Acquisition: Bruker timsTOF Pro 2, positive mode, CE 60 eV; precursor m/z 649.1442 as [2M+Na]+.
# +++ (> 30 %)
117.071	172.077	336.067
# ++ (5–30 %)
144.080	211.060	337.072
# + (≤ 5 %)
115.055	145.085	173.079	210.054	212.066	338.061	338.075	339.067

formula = C17H15NO3S
fragments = 336.067 C17H15NNaO3S+; 144.080 C10H10N+
smiles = Cc1ccc(-c2nc(CS(=O)(=O)c3ccccc3)co2)cc1
